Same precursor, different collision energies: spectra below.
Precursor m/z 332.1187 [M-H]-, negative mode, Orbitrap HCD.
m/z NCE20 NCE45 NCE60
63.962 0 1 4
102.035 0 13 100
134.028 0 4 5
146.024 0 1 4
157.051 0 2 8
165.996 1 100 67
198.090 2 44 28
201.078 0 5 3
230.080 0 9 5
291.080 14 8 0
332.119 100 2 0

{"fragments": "291.080 C12H13N5O2S-; 198.090 C11H10N4-; 165.996 C7H4NO2S-", "formula": "C15H19N5O2S", "smiles": "c1(-c2cccc(S(=O)(=O)N3CCCC3)c2)nc(NCC=C)n[nH]1"}
